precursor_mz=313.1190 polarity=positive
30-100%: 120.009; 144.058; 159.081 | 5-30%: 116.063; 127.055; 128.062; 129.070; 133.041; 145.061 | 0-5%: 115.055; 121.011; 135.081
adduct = [M+H]+
neutral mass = 312.1110
formula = C17H16N2O4
rdbe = 11
smiles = c1(OC)cccc(C2CC(O)CN2C(=O)c2ccc(C#N)o2)c1
instrument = Bruker timsTOF Pro 2
collision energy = 40 eV
ccs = 175.0
